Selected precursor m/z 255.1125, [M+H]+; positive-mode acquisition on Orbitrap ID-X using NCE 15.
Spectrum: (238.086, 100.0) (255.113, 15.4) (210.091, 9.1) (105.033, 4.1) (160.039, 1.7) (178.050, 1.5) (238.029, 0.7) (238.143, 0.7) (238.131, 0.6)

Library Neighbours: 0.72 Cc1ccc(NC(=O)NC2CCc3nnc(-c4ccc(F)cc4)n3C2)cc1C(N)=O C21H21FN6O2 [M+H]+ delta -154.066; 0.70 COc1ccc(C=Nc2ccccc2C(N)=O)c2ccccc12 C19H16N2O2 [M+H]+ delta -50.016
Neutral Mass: 254.1055
Formula: C15H14N2O2
Precursor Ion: C15H15N2O2+
Neutral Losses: H3N (ammonia) to 238.086, CH3NO (formamide (or NH3 + CO)) to 210.091
Class: Benzophenones
Groups: amide; ketone; aniline nitrogen; benzene ring
Name: Nepafenac
Smiles: NC(=O)Cc1cccc(C(=O)c2ccccc2)c1N
